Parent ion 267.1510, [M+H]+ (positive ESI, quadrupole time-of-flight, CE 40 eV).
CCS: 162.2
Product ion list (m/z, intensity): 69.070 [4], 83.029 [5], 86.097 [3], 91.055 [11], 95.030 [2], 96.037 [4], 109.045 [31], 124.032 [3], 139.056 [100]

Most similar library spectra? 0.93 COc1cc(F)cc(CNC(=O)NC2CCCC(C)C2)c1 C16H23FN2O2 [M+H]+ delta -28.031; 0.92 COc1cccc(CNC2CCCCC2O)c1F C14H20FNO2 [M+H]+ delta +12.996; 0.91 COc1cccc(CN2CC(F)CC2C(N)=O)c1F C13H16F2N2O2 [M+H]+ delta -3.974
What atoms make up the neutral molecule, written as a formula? C14H19FN2O2
Product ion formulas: 139.056 C8H8FO+; 109.045 C7H6F+; 91.055 C7H7+; 83.029 C5H4F+; 69.070 C5H9+
Best-matching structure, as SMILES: COc1cc(F)cc(CNC(=O)NCCC2CC2)c1
